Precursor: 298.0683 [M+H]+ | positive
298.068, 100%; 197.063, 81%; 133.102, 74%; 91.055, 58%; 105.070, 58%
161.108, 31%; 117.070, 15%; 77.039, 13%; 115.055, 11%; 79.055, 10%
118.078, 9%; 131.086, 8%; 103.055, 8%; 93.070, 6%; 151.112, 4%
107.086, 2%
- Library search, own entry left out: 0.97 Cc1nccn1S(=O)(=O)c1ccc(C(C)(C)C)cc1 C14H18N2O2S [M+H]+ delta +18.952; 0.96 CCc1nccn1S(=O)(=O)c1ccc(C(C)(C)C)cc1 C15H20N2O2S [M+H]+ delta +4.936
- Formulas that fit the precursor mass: C12H15N3O2S2 (+1.5 ppm), C9H11ClF3N5O (+2.0 ppm), C7H10F3N7OS (-3.2 ppm); 52 CHNOPSFCl formulas within 10 ppm
- Predicted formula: C12H15N3O2S2
- Which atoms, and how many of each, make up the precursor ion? C12H16N3O2S2+
- Identify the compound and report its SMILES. CC(C)(C)c1ccc(S(=O)(=O)Nc2nncs2)cc1
- MS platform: Bruker timsTOF Pro 2
- Which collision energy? stepped 20/40/60 eV
- CCS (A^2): 243.1
